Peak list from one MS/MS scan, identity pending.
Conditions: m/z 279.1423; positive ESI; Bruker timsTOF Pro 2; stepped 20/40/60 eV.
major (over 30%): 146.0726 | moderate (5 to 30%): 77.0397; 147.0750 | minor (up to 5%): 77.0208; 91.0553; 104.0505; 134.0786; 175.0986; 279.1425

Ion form [M+H]+; neutral M computed as 279.1423 - 1.0073 = 278.1350.
Elemental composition C14H16F2N4 (+2.6 ppm, RDBE 8), picked from 16 formulas within 10 ppm.
Main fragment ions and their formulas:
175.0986 C9H11N4+, loss of C5H6F2
146.0726 C8H8N3+, loss of C6H9F2N
134.0786 C6H10F2N+, loss of C8H7N3
77.0397 C6H5+, loss of C8H12F2N4; phenyl
77.0208 C3H3F2+, loss of C11H14N4
Structure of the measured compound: [1-(2,2-difluorocyclopropyl)ethyl][(4-phenyl-4H-1,2,4-triazol-3-yl)methyl]amine, C14H16F2N4, CC(NCc1nncn1-c1ccccc1)C1CC1(F)F.
